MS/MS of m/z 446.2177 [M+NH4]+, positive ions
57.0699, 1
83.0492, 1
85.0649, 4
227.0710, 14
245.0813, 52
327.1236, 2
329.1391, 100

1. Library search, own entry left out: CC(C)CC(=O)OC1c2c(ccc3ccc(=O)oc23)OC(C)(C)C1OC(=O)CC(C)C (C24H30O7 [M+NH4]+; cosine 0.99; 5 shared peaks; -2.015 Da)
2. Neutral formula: C24H28O7
3. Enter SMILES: CC(C)=CC(=O)OC1c2c(ccc3ccc(=O)oc23)OC(C)(C)C1OC(=O)CC(C)C
4. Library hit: [8,8-dimethyl-10-(3-methylbut-2-enoyloxy)-2-oxo-9,10-dihydropyrano[2,3-f]chromen-9-yl] 3-methylbutanoate
5. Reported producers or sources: Glehnia littoralis
6. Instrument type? Orbitrap ID-X
7. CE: 20% (normalized)
